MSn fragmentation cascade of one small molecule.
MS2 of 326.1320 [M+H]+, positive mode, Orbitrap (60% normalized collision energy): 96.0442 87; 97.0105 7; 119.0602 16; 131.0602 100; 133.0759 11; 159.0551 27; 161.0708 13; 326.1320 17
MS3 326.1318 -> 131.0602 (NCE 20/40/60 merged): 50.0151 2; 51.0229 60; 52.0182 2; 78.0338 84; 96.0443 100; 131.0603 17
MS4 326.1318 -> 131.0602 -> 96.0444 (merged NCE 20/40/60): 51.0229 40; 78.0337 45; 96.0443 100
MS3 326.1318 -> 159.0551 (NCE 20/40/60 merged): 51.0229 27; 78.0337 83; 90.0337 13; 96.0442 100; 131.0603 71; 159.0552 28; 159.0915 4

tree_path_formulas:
C18H20N3OS+ -(C10H13NOS)-> C8H7N2+
C18H20N3OS+ -(C9H13NS)-> C9H7N2O+
1. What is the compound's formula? C18H19N3OS
2. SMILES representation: Cc1nc2ccccn2c1C(=O)N1CCC(c2cccs2)CC1
